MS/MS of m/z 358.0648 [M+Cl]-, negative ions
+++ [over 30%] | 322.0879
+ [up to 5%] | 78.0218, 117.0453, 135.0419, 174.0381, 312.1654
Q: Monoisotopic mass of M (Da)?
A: 323.0953
Q: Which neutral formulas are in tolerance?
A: C15H13N7S (+0.3 ppm), C17H16F3NS (-0.5 ppm), C11H18FN3O5S (+0.9 ppm), C8H16F3N3O7 (+4.2 ppm); 31 CHNOPSFCl formulas within 5 ppm
Q: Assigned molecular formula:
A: C15H13N7S
Q: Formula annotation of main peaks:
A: 322.0879 C15H12N7S-
Q: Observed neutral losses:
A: ClH (hydrogen chloride) to 322.0879
Q: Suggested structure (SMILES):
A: c1ccc(-c2csc(CCNc3ccc4nnnn4n3)n2)cc1
Q: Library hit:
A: N-[2-(4-phenyl-1,3-thiazol-2-yl)ethyl]tetraazolo[1,5-b]pyridazin-6-amine
Q: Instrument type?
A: Orbitrap ID-X
Q: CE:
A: NCE 20%
